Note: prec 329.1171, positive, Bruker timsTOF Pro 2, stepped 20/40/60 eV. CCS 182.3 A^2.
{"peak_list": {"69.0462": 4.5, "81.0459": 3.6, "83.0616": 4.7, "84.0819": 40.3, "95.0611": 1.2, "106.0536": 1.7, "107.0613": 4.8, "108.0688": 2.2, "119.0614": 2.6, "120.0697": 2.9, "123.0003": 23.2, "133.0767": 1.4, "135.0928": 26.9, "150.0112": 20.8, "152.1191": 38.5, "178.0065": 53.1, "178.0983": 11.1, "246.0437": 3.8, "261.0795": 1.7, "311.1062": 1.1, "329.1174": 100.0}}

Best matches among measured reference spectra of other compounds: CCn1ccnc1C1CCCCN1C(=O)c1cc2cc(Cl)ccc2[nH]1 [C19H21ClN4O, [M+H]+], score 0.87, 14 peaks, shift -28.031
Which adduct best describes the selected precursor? [M+H]+
Candidate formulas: C17H17ClN4O (+2.2 ppm), C13H22ClFO6 (+2.8 ppm), C11H18F6O4 (-3.4 ppm), C12H25O6PS (-3.4 ppm), C17H22F2S2 (-10.0 ppm); 67 CHNOPSFCl formulas within 10 ppm
Molecular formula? C17H17ClN4O
Composition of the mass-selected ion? C17H18ClN4O+
Product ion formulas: 178.0065 C9H5ClNO+, 152.1191 C8H14N3+, 84.0819 C5H10N+
Hydrogen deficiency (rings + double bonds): 11
Give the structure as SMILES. O=C(c1cc2cc(Cl)ccc2[nH]1)N1CCCCC1c1ncc[nH]1
